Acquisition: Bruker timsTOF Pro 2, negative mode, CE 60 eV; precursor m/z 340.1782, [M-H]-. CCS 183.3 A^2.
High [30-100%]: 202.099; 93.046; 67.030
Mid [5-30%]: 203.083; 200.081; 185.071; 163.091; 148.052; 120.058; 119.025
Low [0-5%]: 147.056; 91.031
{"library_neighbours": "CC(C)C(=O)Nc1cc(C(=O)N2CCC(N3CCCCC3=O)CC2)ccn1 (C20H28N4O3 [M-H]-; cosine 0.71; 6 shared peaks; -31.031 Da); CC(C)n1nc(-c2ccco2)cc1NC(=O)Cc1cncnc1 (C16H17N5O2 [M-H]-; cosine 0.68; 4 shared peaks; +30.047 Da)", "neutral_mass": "341.1852", "candidate_formulas": "C18H23N5O2 (+0.9 ppm), C10H28ClN9S (-6.5 ppm), C12H28ClN5O4 (+7.3 ppm), C13H21F2N9 (-9.7 ppm); 32 CHNOPSFCl formulas within 10 ppm", "formula": "C18H23N5O2", "fragments": "202.099 C11H12N3O-; 93.046 C5H5N2-; 67.030 C3H3N2-", "smiles": "CC(C)C(=O)Nc1cc(C(=O)N2CCC(n3cccn3)CC2)ccn1", "name": "2-methyl-N-{4-[4-(1H-pyrazol-1-yl)piperidine-1-carbonyl]pyridin-2-yl}propanamide"}
